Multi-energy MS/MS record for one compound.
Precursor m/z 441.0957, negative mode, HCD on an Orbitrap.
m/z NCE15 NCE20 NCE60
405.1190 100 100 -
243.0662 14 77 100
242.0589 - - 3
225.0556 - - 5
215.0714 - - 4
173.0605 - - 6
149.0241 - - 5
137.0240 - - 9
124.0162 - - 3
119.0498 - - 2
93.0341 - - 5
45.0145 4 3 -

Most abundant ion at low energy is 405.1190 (C20H21O9-); at high energy it is 243.0662 (C14H11O4-).
Question: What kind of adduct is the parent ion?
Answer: [M+Cl]-
Question: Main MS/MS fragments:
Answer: 405.1190 C20H21O9-, 243.0662 C14H11O4-
Question: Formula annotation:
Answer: C20H22O9
Question: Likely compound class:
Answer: Stilbenes / Stilbene glycosides
Question: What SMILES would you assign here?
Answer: c1(C=Cc2cc(O)cc(O)c2OC2OC(CO)C(O)C(O)C2O)ccc(O)cc1
